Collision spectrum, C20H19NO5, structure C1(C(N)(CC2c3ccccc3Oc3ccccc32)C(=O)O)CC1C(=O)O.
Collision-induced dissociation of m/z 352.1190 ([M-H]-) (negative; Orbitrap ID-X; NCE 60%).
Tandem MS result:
intense: 59.0137, 71.0137, 93.0345, 181.0658, 195.0813. moderate: 41.0031, 68.0505, 96.0454, 112.0405, 119.0502, 165.0708, 180.0579, 193.0656, 234.0920, 262.1229. faint: 41.9984.
